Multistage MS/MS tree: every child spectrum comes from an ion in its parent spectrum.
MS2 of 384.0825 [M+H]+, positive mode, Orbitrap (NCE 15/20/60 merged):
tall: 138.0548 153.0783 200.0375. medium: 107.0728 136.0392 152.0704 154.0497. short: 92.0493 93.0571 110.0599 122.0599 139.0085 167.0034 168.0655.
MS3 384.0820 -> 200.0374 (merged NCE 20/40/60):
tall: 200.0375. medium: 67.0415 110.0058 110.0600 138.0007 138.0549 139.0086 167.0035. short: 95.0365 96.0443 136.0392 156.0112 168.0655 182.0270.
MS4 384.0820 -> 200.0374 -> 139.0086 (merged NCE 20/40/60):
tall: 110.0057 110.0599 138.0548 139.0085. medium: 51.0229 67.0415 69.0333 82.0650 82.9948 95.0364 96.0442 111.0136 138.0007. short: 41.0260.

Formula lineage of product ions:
C16H16F2N3O4S+ -(C8H6F2N2O)-> C8H10NO3S+ -(C2H5O2)-> C6H5NOS+
Question: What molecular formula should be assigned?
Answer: C16H15F2N3O4S
Question: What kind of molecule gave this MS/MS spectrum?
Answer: Sulfinylbenzimidazoles
Question: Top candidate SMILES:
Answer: COc1ccnc(C[S+]([O-])c2nc3ccc(OC(F)F)cc3[nH]2)c1OC
Question: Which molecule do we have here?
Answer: pantoprazole
